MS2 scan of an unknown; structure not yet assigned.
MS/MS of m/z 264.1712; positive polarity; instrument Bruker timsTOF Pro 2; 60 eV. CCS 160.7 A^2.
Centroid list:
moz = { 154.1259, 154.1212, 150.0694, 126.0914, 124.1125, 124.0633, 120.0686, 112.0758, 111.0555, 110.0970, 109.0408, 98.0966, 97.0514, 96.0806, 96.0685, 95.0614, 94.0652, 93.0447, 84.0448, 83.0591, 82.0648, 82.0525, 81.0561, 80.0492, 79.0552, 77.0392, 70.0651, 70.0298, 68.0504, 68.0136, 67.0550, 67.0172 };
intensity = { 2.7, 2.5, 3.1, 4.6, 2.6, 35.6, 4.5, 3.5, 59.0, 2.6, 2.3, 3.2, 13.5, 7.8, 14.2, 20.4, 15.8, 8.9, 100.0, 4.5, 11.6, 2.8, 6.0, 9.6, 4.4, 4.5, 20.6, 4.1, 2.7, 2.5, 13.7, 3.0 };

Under [M+H]+, neutral M equals 264.1712 - 1.0073 = 263.1639 Da.
Filtering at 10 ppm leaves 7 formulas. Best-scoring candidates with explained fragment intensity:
C7H21N9S -0.5 ppm, 40%
C14H21N3O2 +2.1 ppm, 96%
C11H22FN3O3 -2.3 ppm, 60%
C12H26NO3P -4.2 ppm, 55%
C7H18FN9O +7.9 ppm, 91%
The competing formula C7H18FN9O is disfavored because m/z 124.1125, explained by C14H21N3O2 as C8H14N+, is not a subformula ion of it.
Of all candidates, C14H21N3O2 explains the product ions best (+2.1 ppm, RDBE 6).
Interpreting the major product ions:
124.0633 C6H8N2O+, loss of C8H14NO
111.0555 C5H7N2O+, loss of C9H15NO
97.0514 C5H7NO+, loss of C9H15N2O
96.0685 C5H8N2+, loss of C9H14NO2
95.0614 C5H7N2+, loss of C9H15NO2
94.0652 C6H8N+, loss of C8H14N2O2
84.0448 C4H6NO+, loss of C10H16N2O
70.0651 C4H8N+, loss of C10H14N2O2
67.0550 C5H7+, loss of C9H15N3O2
Fragmentation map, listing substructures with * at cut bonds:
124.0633 *Cc1nc(C)cc(O)n1
111.0555 *c1nc(C)cc(O)n1
95.0614 *c1cc(C)nc(*)n1
67.0550 *CC1(*)CCC1
Candidate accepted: c1c(C)nc(CN2CC(C)OC3(CCC3)C2)nc1O, C14H21N3O2.
